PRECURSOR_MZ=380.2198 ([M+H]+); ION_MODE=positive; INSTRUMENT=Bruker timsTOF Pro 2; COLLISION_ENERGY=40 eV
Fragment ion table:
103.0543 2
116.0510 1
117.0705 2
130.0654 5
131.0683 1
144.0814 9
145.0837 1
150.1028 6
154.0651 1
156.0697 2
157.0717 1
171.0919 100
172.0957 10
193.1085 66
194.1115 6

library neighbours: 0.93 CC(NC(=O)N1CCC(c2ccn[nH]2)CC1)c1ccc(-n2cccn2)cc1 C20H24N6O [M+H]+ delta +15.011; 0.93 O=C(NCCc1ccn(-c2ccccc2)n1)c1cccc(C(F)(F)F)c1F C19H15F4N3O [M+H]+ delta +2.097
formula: C20H25N7O
fragments: 193.1085 C9H13N4O+; 171.0919 C11H11N2+; 150.1028 C8H12N3+; 130.0654 C9H8N+
smiles: CC(NC(=O)N1CCC(c2nncn2C)CC1)c1ccc(-n2cccn2)cc1
name: 4-(4-methyl-4H-1,2,4-triazol-3-yl)-N-{1-[4-(1H-pyrazol-1-yl)phenyl]ethyl}piperidine-1-carboxamide
